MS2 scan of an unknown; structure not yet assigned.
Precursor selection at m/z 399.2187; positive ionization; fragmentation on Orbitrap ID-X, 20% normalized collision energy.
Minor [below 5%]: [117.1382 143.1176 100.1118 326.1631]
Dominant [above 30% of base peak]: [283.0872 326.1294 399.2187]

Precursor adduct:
[M+H]+
Give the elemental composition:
C22H27FN4O2
Predicted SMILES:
C(=C1C(=O)Nc2ccc(F)cc21)c1[nH]c(C)c(C(=O)NCCN(CC)CC)c1C
Name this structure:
Sunitinib
